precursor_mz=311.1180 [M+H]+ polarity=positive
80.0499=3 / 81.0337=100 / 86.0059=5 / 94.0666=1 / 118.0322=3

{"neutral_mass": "310.1100", "candidate_formulas": "C8H13F3N8O2 (-2.0 ppm), C13H18N4O3S (+2.5 ppm), C11H20FN2O5P (+4.3 ppm); 45 CHNOPSFCl formulas within 10 ppm", "formula": "C13H18N4O3S", "fragments": "118.0322 C4H8NOS+; 86.0059 C3H4NS+; 81.0337 C5H5O+; 80.0499 C5H6N+", "smiles": "COCCn1cnnc1SCC(=O)N(C)Cc1ccco1", "instrument": "Bruker timsTOF Pro 2", "collision_energy": "60 eV", "ccs": "169.5"}
